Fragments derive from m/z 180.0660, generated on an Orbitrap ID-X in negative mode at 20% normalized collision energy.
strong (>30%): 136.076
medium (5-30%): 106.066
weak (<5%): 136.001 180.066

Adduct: [M-H]-
Neutral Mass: 181.0739
Candidate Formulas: C4H12ClN5O (+1.3 ppm), C7H13F2NS (-2.2 ppm), C9H11NO3 (-3.4 ppm)
Formula: C9H11NO3
Fragments: 136.076 C8H10NO-; 106.066 C7H8N-
Smiles: N#CC1(C(=O)O)CC12CCOCC2
